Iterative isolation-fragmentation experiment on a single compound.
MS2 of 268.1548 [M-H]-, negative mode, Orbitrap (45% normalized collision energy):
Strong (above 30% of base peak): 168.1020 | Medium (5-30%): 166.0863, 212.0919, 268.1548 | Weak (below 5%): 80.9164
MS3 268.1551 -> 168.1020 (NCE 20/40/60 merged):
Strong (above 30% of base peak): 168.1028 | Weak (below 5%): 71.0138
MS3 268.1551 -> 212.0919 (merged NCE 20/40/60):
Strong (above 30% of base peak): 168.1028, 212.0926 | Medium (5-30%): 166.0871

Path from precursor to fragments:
C14H22NO4- -(C5H8O2)-> C9H14NO2-
C14H22NO4- -(C4H8)-> C10H14NO4-
{"formula": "C14H23NO4", "smiles": "CC(C)(C)OC(=O)N1CCC2(CC1)CC(C(=O)O)C2"}
